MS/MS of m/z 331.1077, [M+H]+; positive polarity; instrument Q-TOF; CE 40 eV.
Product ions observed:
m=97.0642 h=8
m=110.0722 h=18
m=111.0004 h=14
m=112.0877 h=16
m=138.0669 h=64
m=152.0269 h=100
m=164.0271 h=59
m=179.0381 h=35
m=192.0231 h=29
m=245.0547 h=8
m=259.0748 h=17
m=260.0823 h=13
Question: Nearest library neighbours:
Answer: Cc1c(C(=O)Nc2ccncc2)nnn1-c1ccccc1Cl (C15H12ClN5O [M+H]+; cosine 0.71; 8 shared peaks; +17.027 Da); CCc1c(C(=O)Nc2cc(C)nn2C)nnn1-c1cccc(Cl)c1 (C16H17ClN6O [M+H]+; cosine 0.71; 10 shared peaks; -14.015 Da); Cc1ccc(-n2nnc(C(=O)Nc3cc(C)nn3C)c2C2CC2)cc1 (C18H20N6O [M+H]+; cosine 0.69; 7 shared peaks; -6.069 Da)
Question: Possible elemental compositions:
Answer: C8H14F4N8S (+1.8 ppm), C15H15ClN6O (+2.5 ppm), C15H14F4N2O2 (+3.9 ppm), C12H25Cl2N2O2P (-8.0 ppm); 77 CHNOPSFCl formulas within 10 ppm
Question: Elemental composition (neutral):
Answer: C15H15ClN6O
Question: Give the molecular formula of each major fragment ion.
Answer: 138.0669 C6H8N3O+; 112.0877 C5H10N3+; 110.0722 C5H8N3+
Question: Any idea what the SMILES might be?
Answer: Cc1cc(NC(=O)c2nnn(-c3ccccc3Cl)c2C)n(C)n1
